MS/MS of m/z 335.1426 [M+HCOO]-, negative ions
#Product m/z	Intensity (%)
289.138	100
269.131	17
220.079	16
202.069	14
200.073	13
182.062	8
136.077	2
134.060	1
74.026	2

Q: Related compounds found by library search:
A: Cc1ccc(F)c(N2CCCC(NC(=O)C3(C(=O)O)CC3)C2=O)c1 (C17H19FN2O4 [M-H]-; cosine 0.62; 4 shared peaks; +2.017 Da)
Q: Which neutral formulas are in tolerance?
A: C13H20F2N2O3 (+0.7 ppm), C16H19FN2O2 (+4.6 ppm), C15H27ClOS (-9.4 ppm); 23 CHNOPSFCl formulas within 10 ppm
Q: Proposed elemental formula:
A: C13H20F2N2O3
Q: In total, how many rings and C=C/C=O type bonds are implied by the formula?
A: 4
Q: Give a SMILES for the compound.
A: O=C(NCC(=O)N1CCOCC1)C1CCC(F)(F)CC1
Q: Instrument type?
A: Bruker timsTOF Pro 2
Q: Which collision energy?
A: stepped 20/40/60 eV
Q: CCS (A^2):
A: 173.7
